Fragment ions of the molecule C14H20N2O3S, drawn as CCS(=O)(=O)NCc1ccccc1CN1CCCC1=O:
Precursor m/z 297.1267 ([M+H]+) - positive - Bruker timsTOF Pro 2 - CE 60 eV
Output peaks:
77.0396 30
79.0552 24
91.0547 7
103.0548 23
105.0705 100
117.0580 5
118.0658 21
144.0817 3
